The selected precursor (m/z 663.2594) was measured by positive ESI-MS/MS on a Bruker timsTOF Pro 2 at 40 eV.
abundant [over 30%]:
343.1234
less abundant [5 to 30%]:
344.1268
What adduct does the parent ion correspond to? [2M+Na]+
What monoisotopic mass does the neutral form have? 320.1336
Anyone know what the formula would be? C17H18F2N2O2
Report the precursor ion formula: C34H36F4N4NaO4+
